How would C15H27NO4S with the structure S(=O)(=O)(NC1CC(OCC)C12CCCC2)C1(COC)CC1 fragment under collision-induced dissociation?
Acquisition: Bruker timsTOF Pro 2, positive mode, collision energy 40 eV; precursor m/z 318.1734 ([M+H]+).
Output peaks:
# big peaks (30-100%)
79.0546
# mid-size peaks (5-30%)
77.0390,81.0704,91.0546,105.0701,107.0860,122.0966,123.1049
CCS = 168.6
